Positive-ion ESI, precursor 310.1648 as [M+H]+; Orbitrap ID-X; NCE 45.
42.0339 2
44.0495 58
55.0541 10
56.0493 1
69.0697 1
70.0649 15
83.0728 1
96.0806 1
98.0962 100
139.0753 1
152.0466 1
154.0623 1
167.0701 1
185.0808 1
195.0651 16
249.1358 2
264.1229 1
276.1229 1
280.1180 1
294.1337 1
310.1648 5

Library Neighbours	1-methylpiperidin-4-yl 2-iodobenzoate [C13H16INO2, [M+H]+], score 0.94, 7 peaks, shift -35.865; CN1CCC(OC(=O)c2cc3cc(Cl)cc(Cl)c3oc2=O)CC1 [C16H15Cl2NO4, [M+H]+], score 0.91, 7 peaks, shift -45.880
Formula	C16H23NO5
Fragments	195.0651 C10H11O4+, 98.0962 C6H12N+, 44.0495 C2H6N+
Smiles	COc1cc(C(=O)OC2CCN(C)CC2)cc(OC)c1OC
Name	1-methylpiperidin-4-yl 3,4,5-trimethoxybenzoate
